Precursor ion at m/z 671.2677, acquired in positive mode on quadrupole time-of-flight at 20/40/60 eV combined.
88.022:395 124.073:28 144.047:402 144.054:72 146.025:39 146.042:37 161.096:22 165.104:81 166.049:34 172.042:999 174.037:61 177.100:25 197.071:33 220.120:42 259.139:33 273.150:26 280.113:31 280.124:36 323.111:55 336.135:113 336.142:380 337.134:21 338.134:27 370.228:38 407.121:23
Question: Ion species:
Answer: [2M+H]+
Question: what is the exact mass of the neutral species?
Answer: 335.1304
Question: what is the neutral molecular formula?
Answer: C16H21N3O3S
Question: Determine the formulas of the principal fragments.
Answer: 172.042 C7H10NO2S+; 144.047 C6H10NOS+; 88.022 C3H6NS+
Question: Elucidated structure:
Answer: CCC(=O)N1CSCC1C(=O)Nc1cc(NC(C)=O)ccc1C
